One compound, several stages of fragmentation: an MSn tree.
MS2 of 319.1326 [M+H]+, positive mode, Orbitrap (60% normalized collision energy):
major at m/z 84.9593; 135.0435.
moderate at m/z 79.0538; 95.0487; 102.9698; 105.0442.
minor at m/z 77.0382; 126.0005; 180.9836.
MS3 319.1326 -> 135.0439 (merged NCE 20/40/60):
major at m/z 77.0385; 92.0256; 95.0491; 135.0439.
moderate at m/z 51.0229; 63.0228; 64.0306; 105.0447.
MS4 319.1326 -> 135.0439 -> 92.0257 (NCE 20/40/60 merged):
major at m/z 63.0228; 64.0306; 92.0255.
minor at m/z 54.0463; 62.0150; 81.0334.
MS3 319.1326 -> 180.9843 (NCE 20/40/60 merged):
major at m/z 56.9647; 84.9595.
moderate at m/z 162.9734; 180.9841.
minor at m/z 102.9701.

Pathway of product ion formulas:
C21H19O3+ -(C13H12O)-> C8H7O2+ -(C2H3O)-> C6H4O+
formula	C21H18O3
smiles	COc1ccccc1C(=O)Oc1ccc(-c2ccc(C)cc2)cc1
